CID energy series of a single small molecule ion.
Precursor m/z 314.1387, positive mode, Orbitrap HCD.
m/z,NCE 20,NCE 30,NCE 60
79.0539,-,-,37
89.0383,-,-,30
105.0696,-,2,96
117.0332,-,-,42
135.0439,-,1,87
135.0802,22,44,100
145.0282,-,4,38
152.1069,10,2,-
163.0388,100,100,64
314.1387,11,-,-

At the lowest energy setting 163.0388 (C9H7O3+) is the base peak; at the highest, 135.0802 (C9H11O+) is.
1. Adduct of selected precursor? [M+H]+
2. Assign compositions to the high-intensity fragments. 163.0388 C9H7O3+; 145.0282 C9H5O2+; 135.0802 C9H11O+; 135.0439 C8H7O2+; 117.0332 C8H5O+; 105.0696 C8H9+; 89.0383 C7H5+; 79.0539 C6H7+
3. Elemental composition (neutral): C18H19NO4
4. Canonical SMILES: COc1ccc(CCNC(=O)C=Cc2ccc(O)c(O)c2)cc1
5. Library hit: N-Caffeoyl O-methyltyramine
